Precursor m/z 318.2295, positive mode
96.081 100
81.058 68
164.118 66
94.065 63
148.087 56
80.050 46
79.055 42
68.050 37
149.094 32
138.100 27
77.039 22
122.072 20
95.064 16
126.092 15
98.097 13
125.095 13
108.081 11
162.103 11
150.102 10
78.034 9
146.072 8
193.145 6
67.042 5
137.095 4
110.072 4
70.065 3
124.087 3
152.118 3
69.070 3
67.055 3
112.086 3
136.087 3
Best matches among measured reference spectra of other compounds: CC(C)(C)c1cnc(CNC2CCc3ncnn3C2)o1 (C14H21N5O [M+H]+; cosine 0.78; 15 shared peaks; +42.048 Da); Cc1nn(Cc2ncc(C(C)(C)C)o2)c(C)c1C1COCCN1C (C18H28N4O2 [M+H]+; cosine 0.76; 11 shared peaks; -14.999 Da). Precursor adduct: [M+H]+. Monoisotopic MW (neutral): 317.2216. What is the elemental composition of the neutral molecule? C17H27N5O. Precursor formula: C17H28N5O+. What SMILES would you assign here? CC(C)c1nc2n(n1)CC(NCc1ncc(C(C)(C)C)o1)CC2. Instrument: Bruker timsTOF Pro 2. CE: 60 eV. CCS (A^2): 188.4.
